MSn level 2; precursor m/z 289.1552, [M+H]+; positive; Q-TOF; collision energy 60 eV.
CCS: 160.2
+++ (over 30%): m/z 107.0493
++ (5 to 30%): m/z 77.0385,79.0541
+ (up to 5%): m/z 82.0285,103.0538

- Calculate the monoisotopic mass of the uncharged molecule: 288.1474
- Candidate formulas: C8H22ClFN6O2 (+0.8 ppm), C7H22FN6O3P (+1.5 ppm), C16H20N2O3 (+1.8 ppm), C10H22F2N2O5 (-6.1 ppm), C13H24N2O3S (-9.9 ppm); 20 CHNOPSFCl formulas within 10 ppm
- Composition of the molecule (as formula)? C16H20N2O3
- Assigned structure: CC(C)c1cc(CNC(=O)CCc2ccc(O)cc2)on1
